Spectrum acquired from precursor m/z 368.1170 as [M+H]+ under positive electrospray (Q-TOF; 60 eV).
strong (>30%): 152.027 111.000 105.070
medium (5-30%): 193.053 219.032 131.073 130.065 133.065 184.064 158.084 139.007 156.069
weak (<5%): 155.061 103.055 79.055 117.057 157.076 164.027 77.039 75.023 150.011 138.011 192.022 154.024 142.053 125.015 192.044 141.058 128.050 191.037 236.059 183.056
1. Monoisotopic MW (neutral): 367.1088
2. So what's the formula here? C20H18ClN3O2
3. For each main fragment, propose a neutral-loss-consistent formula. 193.053 C10H10ClN2+; 111.000 C6H4Cl+; 105.070 C8H9+
4. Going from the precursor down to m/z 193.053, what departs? C10H9NO2
5. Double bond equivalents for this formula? 13
6. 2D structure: Cc1c(C(=O)NC2CCOc3ccccc32)cnn1-c1ccccc1Cl
7. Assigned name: 1-(2-chlorophenyl)-N-(3,4-dihydro-2H-1-benzopyran-4-yl)-5-methyl-1H-pyrazole-4-carboxamide
